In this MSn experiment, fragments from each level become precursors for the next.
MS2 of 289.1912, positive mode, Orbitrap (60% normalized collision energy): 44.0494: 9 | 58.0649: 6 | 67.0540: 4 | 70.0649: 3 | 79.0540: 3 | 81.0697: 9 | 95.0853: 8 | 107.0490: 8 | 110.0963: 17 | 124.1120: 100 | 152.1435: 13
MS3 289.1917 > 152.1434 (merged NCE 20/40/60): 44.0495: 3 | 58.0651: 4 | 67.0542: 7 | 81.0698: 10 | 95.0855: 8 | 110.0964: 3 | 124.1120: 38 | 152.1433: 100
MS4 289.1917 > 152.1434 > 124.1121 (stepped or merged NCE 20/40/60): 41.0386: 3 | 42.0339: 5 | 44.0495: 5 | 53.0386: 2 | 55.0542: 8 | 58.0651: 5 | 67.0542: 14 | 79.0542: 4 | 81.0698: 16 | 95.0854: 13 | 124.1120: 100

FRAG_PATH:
C17H25N2O2+ -(C7H7NO2)-> C10H18N+ -(C2H4)-> C8H14N+
Question: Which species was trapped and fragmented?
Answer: [M+H]+
Question: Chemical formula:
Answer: C17H24N2O2
Question: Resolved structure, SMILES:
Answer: NC(=O)c1ccc(OCCCN2CC3CCCC3C2)cc1
